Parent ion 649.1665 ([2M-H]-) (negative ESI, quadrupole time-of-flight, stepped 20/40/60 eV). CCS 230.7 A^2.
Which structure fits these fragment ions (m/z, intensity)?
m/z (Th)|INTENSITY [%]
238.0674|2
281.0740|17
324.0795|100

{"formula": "C14H13F2N3O4"}
